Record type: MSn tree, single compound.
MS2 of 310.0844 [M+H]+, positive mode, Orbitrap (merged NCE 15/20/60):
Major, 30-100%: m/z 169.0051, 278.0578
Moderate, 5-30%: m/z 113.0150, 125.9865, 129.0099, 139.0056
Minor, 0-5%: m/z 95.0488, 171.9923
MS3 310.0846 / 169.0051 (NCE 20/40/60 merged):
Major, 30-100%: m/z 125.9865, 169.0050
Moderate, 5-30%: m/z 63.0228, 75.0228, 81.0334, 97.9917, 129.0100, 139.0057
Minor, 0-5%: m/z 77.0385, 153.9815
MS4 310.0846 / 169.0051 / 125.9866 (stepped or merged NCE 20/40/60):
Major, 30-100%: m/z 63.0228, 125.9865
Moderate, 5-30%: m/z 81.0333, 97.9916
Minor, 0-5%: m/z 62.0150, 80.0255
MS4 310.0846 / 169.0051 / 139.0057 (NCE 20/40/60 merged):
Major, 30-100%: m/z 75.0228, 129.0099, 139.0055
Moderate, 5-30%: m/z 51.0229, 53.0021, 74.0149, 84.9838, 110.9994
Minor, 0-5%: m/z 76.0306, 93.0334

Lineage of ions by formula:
C15H17ClNO4+, minus C7H11NO2 gives C8H6ClO2+, minus C2H3O gives C6H3ClO+
FORMULA: C15H16ClNO4
SMILES: COc1ccc(Cl)cc1C(=O)NCC(OC)c1ccco1
